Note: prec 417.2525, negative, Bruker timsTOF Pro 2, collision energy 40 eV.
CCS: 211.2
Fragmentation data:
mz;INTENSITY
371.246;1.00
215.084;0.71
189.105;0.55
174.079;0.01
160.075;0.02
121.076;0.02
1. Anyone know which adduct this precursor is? [M+HCOO]-
2. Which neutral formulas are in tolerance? C19H37N2O3P (+0.3 ppm), C14H32N10S (+2.9 ppm), C21H32N4O2 (+4.8 ppm); 24 CHNOPSFCl formulas within 10 ppm
3. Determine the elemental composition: C21H32N4O2
4. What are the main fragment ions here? 371.246 C21H31N4O2-; 215.084 C12H11N2O2-; 189.105 C11H13N2O-
5. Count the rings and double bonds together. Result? 8
6. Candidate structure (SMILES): CC1(C)CC(NC(=O)NCc2cccc(NC(=O)C3CC3)c2)CC(C)(C)N1
7. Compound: N-[3-({[(2,2,6,6-tetramethylpiperidin-4-yl)carbamoyl]amino}methyl)phenyl]cyclopropanecarboxamide
